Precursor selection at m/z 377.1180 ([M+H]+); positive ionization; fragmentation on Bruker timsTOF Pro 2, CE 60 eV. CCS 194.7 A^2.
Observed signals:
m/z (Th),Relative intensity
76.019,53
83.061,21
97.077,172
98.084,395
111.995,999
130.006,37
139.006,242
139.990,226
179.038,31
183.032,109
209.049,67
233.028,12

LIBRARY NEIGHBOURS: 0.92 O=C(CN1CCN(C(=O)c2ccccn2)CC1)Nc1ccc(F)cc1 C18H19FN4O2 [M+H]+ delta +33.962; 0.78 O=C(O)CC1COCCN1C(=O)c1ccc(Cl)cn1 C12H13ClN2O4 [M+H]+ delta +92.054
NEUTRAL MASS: 376.1102
FORMULA: C18H18ClFN4O2
FRAGMENTS: 183.032 C8H8ClN2O+; 111.995 C5H3ClN+; 98.084 C5H10N2+; 97.077 C5H9N2+
RDBE: 11
SMILES: O=C(CN1CCN(C(=O)c2ccc(Cl)cn2)CC1)Nc1ccc(F)cc1
